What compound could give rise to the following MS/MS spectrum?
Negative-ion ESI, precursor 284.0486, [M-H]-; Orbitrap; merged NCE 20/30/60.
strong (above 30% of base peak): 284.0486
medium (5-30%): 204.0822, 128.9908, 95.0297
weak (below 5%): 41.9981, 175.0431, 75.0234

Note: [M-H]- assumed; M = 284.0486 + 1.0073 = 285.0559 Da.
Q: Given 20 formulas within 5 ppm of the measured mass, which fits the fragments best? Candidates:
C7H14ClFN5O2P +0.4 ppm, 100%
C12H13FNO4P -2.6 ppm, 100%
C13H13ClFNO3 -3.2 ppm, 100%
Coverage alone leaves C13H13ClFNO3 and C12H13FNO4P tied. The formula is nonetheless C13H13ClFNO3 (-3.2 ppm, RDBE 7).
Product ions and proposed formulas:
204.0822 C12H11FNO-, loss of CHClO2
128.9908 C6H3ClF-, loss of C7H9NO3
95.0297 C6H4F-, loss of C7H8ClNO3
41.9981 CNO-, loss of C12H12ClFO2; cyanate
With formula C13H13ClFNO3, the structure that explains the spectrum is c1(C(=O)NC2(C(=O)O)CCCC2)cccc(F)c1Cl.
